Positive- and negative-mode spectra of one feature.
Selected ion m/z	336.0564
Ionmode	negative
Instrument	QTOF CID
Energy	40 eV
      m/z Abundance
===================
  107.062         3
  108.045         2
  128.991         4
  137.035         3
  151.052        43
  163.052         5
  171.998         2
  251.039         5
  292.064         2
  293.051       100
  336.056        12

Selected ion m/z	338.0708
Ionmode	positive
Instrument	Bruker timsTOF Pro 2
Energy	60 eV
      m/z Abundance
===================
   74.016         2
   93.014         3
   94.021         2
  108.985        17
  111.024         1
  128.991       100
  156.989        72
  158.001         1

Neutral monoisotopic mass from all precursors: 337.0637 from 336.0564 as [M-H]-; 337.0635 from 338.0708 as [M+H]+.
1. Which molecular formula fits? C15H13ClFN3O3
2. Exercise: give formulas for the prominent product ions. from the [M+H]+ precursor, 128.991 C6H3ClF+
3. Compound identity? 6-[1-(2-chloro-5-fluorobenzoyl)pyrrolidin-3-yl]-1,2,3,4-tetrahydropyrimidine-2,4-dione
4. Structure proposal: O=C(c1cc(F)ccc1Cl)N1CCC(c2cc(=O)[nH]c(=O)[nH]2)C1
